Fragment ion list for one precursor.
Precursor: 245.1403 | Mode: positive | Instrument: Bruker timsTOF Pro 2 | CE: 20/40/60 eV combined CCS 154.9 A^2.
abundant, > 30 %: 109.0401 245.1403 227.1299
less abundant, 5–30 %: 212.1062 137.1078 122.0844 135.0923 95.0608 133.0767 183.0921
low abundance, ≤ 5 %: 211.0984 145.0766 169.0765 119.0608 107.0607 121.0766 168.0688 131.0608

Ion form [M+H]+; neutral M computed as 245.1403 - 1.0073 = 244.1330.
There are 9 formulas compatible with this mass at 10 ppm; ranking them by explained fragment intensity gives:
C13H16N4O +2.5 ppm, 98%
C10H17FN4O2 -2.2 ppm, 59%
C11H21N2O2P -4.3 ppm, 59%
C5H18ClFN8 +1.3 ppm, 56%
C12H21ClN2O -5.0 ppm, 13%
Assigned: C13H16N4O; ppm error +2.5; rings + double bonds 8.
Here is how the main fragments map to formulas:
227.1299 C13H15N4+, loss of water (H2O)
212.1062 C12H12N4+, loss of CH5O
137.1078 C8H13N2+, loss of C5H4N2O
135.0923 C8H11N2+, loss of C5H6N2O
133.0767 C8H9N2+, loss of C5H8N2O
122.0844 C7H10N2+, loss of C6H7N2O
109.0401 C5H5N2O+, loss of C8H12N2
Suggested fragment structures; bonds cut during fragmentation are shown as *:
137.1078 *Nc1ccccc1N(C)C
135.0923 *Nc1ccccc1N(C)C
133.0767 *Nc1ccccc1N(C)C
109.0401 *C(=O)c1cc(C)n[nH]1
The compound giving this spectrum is N-[2-(dimethylamino)phenyl]-3-methyl-1H-pyrazole-5-carboxamide, C13H16N4O, SMILES Cc1cc(C(=O)Nc2ccccc2N(C)C)[nH]n1.
